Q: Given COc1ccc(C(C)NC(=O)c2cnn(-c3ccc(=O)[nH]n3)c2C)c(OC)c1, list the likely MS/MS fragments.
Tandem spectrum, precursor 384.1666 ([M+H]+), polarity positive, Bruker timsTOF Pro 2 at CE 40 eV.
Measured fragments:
| mass | Height | ion |
| :-: | :-: | :-: |
| 79.0526 | 0.08 |  |
| 103.0546 | 0.06 | C8H7+ |
| 148.0495 | 0.09 |  |
| 165.0917 | 1.00 | C10H13O2+ |
| 175.0622 | 0.08 | C8H7N4O+ |
| 203.0573 | 0.75 | C9H7N4O2+ |
| 252.0832 | 0.06 |  |
